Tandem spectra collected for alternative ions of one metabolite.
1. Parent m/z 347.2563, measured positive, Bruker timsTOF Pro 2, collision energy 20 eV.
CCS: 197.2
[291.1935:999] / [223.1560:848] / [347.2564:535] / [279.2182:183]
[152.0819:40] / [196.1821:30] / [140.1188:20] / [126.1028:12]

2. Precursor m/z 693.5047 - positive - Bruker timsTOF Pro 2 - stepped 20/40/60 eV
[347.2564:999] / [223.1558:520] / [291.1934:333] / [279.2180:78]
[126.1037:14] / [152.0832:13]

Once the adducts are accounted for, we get 346.2490 from 347.2563 as [M+H]+; 346.2487 from 693.5047 as [2M+H]+.
{"formula": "C18H30N6O", "fragments": "from the [2M+H]+ precursor, 347.2564 C18H31N6O+, 291.1934 C14H23N6O+, 279.2180 C15H27N4O+, 223.1558 C11H19N4O+", "smiles": "CC(C)(C)c1cc(NC(=O)NCCCn2ccnc2)n(C(C)(C)C)n1"}
